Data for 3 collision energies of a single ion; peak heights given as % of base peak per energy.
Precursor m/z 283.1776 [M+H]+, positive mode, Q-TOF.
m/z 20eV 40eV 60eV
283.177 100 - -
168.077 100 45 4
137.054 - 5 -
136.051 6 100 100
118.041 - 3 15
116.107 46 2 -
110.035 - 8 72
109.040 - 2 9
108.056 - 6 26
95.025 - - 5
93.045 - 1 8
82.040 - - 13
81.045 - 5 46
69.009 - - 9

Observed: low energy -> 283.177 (C13H23N4O3+) base peak; high energy -> 136.051 (C6H6N3O+) base peak.
Q: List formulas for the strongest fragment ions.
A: 168.077 C7H10N3O2+; 136.051 C6H6N3O+; 118.041 C6H4N3+; 116.107 C6H14NO+; 110.035 C4H4N3O+; 108.056 C5H6N3+; 82.040 C3H4N3+; 81.045 C4H5N2+
Q: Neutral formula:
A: C13H22N4O3
Q: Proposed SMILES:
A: COCCn1ccc(NC(=O)N2CC(OC(C)C)C2)n1
